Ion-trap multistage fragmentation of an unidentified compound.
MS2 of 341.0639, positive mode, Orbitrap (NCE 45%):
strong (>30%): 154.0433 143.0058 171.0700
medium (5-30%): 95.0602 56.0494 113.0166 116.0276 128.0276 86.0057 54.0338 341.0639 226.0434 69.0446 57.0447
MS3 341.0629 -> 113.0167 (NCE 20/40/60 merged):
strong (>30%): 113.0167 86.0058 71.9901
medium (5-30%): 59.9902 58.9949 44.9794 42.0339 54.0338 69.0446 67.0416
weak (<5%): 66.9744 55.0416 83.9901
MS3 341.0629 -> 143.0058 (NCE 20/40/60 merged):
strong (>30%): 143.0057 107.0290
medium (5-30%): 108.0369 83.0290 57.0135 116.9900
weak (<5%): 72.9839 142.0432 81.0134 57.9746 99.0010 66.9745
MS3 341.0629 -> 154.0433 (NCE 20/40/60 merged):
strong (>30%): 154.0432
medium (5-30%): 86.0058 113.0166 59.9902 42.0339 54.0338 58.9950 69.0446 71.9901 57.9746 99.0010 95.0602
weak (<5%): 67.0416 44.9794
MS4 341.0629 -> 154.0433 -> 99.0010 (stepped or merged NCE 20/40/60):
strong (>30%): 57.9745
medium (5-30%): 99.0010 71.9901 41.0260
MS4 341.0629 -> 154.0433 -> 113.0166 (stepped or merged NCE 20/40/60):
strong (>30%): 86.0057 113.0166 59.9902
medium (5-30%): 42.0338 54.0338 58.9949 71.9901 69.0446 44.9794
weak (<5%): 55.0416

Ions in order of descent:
C14H15ClFN4OS+ -(C10H10ClFN2O)-> C4H5N2S+
C14H15ClFN4OS+ -(C7H10N4OS)-> C7H5ClF+
C14H15ClFN4OS+ -(C8H7ClFNO)-> C6H8N3S+ -(C3H5N)-> C3H3N2S+
C14H15ClFN4OS+ -(C8H7ClFNO)-> C6H8N3S+ -(C2H3N)-> C4H5N2S+
{"adduct": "[M+H]+", "formula": "C14H14ClFN4OS", "name": "2-(2-Chloro-6-fluorophenyl)-N-[1-(5-methyl-1,3,4-thiadiazol-2-yl)azetidin-3-yl]acetamide", "smiles": "C1C(NC(=O)Cc2c(F)cccc2Cl)CN1c1nnc(C)s1"}
